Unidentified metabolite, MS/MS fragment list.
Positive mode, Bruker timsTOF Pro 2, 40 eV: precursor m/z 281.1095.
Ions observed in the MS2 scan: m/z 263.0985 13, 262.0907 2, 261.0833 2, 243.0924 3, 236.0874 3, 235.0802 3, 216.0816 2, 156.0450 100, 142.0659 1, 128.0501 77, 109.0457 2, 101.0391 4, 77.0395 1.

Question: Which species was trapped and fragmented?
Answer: [M+H]+
Question: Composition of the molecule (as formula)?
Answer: C17H13FN2O
Question: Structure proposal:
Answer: c1ccc2cccnc2c1C(=O)Nc1ccc(F)cc1C
